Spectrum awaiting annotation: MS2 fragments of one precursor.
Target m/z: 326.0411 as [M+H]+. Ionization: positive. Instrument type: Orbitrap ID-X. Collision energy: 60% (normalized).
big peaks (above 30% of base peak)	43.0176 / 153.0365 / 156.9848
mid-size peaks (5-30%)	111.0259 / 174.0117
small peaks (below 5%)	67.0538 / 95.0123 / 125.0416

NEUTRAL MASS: 325.0340
PRECURSOR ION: C15H14ClFNO2S+
FRAGMENTS: 174.0117 C7H6ClFNO+; 156.9848 C7H3ClFO+; 153.0365 C8H9OS+; 111.0259 C6H7S+; 43.0176 C2H3O+
FORMULA: C15H13ClFNO2S
RDBE: 9
GROUPS: amide, ketone, benzene ring, thiophene, aryl fluoride, aryl chloride
SMILES: s1c(CCNC(=O)c2c(F)cccc2Cl)ccc1C(C)=O
